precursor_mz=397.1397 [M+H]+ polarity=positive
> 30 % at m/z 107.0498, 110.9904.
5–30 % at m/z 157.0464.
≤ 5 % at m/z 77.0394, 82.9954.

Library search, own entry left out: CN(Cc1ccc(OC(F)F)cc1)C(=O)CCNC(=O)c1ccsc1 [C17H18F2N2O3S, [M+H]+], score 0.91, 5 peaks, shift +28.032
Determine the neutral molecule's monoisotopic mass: 396.1319
Which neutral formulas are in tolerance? C12H28ClF2N4O2PS (-0.7 ppm), C19H22F2N2O3S (+1.3 ppm), C22H24N2OS2 (-1.5 ppm), C14H25N2O9P (+6.7 ppm), C13H20F3N6O3P (+9.5 ppm); 163 CHNOPSFCl formulas within 10 ppm
Give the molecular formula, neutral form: C19H22F2N2O3S
Structure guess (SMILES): c1(CN(C)C(=O)C(NC(=O)c2cccs2)C(C)C)ccc(OC(F)F)cc1
Instrument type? Bruker timsTOF Pro 2
CE: 60 eV
Collision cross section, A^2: 194.4
